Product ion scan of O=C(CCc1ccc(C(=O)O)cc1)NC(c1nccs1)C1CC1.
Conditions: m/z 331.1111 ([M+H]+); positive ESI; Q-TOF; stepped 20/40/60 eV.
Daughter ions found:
big peaks (30-100%) | 123.014 [C6H5NS+]; 138.038 [C7H8NS+]
mid-size peaks (5-30%) | 98.006 [C4H4NS+]; 136.022 [C7H6NS+]; 140.034; 331.111 [C17H19N2O3S+]
small peaks (0-5%) | 105.057 [C7H7N+]; 155.064 [C7H11N2S+]
CCS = 169.9
